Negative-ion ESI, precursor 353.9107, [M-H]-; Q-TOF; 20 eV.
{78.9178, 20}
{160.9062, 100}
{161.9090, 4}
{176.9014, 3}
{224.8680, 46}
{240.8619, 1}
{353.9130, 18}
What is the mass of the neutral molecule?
354.9184
Formula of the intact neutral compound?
C9H10BrNO5S2
Diagnostic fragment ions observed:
78.9178 = bromide
Candidate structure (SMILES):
O=C(O)C1COCCN1S(=O)(=O)c1sccc1Br
